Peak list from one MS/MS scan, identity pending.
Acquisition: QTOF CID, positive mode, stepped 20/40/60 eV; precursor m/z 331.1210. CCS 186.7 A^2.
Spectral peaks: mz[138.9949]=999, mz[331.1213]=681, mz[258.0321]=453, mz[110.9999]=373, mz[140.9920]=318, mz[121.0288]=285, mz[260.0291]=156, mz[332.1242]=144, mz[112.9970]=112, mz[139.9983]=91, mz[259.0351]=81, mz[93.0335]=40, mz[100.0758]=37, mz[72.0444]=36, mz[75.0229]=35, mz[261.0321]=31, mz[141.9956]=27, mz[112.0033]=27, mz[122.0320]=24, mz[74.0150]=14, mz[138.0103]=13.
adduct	[M+H]+
formula	C18H19ClN2O2
groups	amide, benzene ring, aryl chloride
smiles	CCN(CC)C(=O)c1ccc(NC(=O)c2ccc(Cl)cc2)cc1
